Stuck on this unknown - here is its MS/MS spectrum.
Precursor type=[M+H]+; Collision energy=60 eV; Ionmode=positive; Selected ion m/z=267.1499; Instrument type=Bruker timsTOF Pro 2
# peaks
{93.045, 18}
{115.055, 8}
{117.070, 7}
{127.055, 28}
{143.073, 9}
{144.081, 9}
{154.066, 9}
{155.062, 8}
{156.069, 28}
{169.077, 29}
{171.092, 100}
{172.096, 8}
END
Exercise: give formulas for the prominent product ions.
171.092 C11H11N2+; 169.077 C11H9N2+; 156.069 C10H8N2+
Suggest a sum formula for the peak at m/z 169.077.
C11H9N2+
What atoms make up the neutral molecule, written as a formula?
C17H18N2O
What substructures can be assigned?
amide, benzene ring, pyridine
Putative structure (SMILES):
CC1CC(C(=O)Nc2ccncc2-c2ccccc2)C1
Identify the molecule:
3-methyl-N-(3-phenylpyridin-4-yl)cyclobutane-1-carboxamide
